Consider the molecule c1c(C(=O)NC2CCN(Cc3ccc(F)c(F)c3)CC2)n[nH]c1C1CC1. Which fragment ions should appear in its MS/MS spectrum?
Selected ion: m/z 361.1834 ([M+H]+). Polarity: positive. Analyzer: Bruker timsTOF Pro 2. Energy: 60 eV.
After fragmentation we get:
idx       peak_mz   int       Annotation
1         77.0388   0.03      C6H5+
2         101.0201  0.04
3         107.0296  0.03      C7H4F+
4         127.0359  1.00      C7H5F2+
5         135.0557  0.06      C7H7N2O+
